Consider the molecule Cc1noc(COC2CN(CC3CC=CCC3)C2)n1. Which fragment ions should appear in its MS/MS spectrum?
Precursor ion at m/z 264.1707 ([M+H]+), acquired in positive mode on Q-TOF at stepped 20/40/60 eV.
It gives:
264.171 100 C14H22N3O2+
150.128 37 C10H16N+
95.086 30 C7H11+
124.113 27 C8H14N+
193.134 17
93.070 15 C7H9+
67.054 13 C5H7+
91.054 11 C7H7+
